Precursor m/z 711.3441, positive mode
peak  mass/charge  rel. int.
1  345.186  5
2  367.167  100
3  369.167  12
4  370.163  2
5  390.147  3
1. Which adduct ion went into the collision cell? [2M+Na]+
2. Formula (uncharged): C16H28N2O4S
3. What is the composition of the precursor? C32H56N4NaO8S2+
4. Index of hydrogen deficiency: 4
5. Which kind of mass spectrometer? Bruker timsTOF Pro 2
6. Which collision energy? 40 eV
7. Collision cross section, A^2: 266.3
